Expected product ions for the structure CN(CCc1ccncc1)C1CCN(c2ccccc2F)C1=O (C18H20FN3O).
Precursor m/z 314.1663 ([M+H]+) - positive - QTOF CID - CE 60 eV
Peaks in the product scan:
122.040 100
72.081 38
95.029 26
135.049 18
150.072 17
124.056 12
130.066 10
106.065 9
